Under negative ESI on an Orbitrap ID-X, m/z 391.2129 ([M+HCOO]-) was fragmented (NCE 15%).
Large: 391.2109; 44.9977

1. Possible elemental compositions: C21H30O4 (+0.8 ppm), C12H24F2N10 (-1.9 ppm), C22H26N4 (-3.0 ppm), C16H30F4O3 (+4.6 ppm); 13 CHNOPSFCl formulas within 5 ppm
2. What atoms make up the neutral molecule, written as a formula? C21H30O4
3. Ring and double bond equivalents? 7
4. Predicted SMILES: CC12CCC(=O)C=C1CCC1C2C(O)CC2(C)C(C(=O)CO)CCC12
5. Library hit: Corticosterone
